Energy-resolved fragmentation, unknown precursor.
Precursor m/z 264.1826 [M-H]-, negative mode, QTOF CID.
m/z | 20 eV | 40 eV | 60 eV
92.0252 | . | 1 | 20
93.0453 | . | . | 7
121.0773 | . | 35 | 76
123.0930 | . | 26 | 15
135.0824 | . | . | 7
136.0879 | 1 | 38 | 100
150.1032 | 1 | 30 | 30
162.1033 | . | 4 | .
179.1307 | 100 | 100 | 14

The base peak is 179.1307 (C9H15N4-) when the collision energy is low and 136.0879 (C7H10N3-) when it is high.
Annotated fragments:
179.1307 C9H15N4-; 150.1032 C8H12N3-; 136.0879 C7H10N3-; 123.0930 C7H11N2-; 121.0773 C7H9N2-; 92.0252 C4H2N3-
Formula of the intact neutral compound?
C13H23N5O
Annotation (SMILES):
CC(C)NC(=O)NCCNc1ccnc(C(C)C)n1
What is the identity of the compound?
3-(propan-2-yl)-1-(2-{[2-(propan-2-yl)pyrimidin-4-yl]amino}ethyl)urea
